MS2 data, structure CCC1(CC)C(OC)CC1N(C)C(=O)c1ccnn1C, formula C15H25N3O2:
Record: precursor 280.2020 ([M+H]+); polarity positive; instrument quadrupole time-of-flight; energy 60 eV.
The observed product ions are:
• 67.0547[71]
• 77.0387[36]
• 79.0546[112]
• 80.0495[61]
• 81.0449[84]
• 81.0698[99]
• 82.0527[75]
• 83.0607[268]
• 95.0604[127]
• 96.0682[37]
• 97.0762[381]
• 107.0607[108]
• 109.0401[999]
• 123.0789[149]
• 125.0717[97]
• 138.1020[194]
